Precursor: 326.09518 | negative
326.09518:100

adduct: [M-H]-
formula: C19H18ClNO2
precursor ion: C19H17ClNO2-
instrument: Orbitrap ID-X
collision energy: NCE 20%
